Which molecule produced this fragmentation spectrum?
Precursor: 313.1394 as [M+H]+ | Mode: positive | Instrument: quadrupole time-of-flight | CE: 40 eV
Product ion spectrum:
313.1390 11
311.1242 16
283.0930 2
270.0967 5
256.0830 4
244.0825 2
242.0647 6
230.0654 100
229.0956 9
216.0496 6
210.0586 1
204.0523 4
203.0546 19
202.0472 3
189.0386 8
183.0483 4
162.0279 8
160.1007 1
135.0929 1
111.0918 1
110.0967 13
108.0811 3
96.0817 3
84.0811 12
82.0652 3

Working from [M+H]+: M = 313.1394 - 1.0073 = 312.1321 Da.
Within 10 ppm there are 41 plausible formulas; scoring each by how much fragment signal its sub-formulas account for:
C8H21FN8S2 +2.1 ppm, 91%
C9H21ClN6O4 +2.7 ppm, 84%
C13H15F3N6 +3.5 ppm, 92%
C15H21FN2O2S +4.3 ppm, 85%
C10H22ClFN6S +7.1 ppm, 67%
We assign C13H15F3N6, which fits the MS/MS peaks best (+3.5 ppm; RDBE = 8).
So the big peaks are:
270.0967 C11H11F3N5+, loss of C2H5N
256.0830 C10H9F3N5+, loss of C3H7N
242.0647 C9H7F3N5+, loss of C4H9N
230.0654 C8H7F3N5+, loss of C5H9N
216.0496 C7H5F3N5+, loss of C6H11N
189.0386 C6H4F3N4+, loss of C7H12N2
110.0967 C7H12N+, loss of C6H4F3N5
108.0811 C7H10N+, loss of C6H6F3N5
84.0811 C5H10N+, loss of C8H6F3N5
Assigned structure FC(F)(F)c1cc(N2CCN3CCCC3C2)n2ncnc2n1; molecular formula C13H15F3N6.
